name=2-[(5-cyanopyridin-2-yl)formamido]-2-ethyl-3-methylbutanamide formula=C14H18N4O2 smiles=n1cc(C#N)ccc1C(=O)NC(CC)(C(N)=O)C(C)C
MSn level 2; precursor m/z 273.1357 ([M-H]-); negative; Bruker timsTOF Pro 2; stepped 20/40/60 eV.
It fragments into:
peaks = [(103.0308,100,"C6H3N2-"),(105.0463,3,"C6H5N2-"),(111.0202,11),(126.0429,6,"C5H6N2O2-"),(159.0796,21),(169.0981,23,"C8H13N2O2-"),(187.1243,9,"C12H15N2-"),(197.0453,2,"C10H5N4O-"),(197.0515,3),(202.1358,26,"C12H16N3-"),(212.0702,6,"C13H10NO2-"),(230.1298,48,"C13H16N3O-"),(255.1251,11,"C14H15N4O-"),(273.1362,43,"C14H17N4O2-")]
